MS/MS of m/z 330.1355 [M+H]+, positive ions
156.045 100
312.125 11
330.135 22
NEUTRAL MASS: 329.1277
CANDIDATE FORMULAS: C19H15N5O (+1.7 ppm), C11H19F4N5S (-4.6 ppm), C14H15F4N5 (+5.7 ppm), C17H25Cl2NO (-9.4 ppm); 44 CHNOPSFCl formulas within 10 ppm
FORMULA: C19H15N5O
SMILES: Cn1cnc(-c2cccc(NC(=O)c3cccc4cccnc34)c2)n1
INSTRUMENT: Bruker timsTOF Pro 2
COLLISION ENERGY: 20 eV
CCS: 183.9
